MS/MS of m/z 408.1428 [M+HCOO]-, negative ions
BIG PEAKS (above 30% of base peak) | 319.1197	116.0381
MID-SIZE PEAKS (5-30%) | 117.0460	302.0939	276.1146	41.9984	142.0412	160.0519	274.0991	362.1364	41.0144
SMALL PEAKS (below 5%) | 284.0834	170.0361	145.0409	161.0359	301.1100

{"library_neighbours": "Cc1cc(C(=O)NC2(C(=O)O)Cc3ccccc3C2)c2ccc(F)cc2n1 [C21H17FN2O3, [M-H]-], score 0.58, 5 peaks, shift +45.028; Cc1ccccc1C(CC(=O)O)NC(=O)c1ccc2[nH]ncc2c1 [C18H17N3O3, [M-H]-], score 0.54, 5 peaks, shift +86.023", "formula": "C18H17N7O2", "smiles": "NC(=O)C1Cc2ccccc2CN1C(=O)c1cccc(-n2nnnc2N)c1", "instrument": "Orbitrap ID-X, MSn scans merged into one pseudo-MS2", "collision_energy": "NCE 15/20/40/60 merged"}
